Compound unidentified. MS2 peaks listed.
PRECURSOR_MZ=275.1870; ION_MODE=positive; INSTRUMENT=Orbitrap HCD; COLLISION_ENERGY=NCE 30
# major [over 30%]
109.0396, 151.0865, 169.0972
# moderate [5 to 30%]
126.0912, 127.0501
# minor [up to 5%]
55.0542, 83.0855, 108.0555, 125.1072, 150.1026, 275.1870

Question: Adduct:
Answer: [M+H]+
Question: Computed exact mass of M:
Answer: 274.1794
Question: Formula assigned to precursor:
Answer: C15H23N4O+
Question: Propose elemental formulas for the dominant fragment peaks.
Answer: 151.0865 C8H11N2O+, 109.0396 C5H5N2O+, 83.0855 C6H11+, 55.0542 C4H7+
Question: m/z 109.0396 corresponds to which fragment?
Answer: C5H5N2O+
Question: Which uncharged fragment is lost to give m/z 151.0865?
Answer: C7H12N2
Question: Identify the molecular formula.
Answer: C15H22N4O
Question: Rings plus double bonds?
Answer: 7
Question: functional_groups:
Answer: pyrazole
Question: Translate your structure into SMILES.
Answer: n1c(-c2nc(C3CCCCC3)no2)cc(C)n1C(C)C
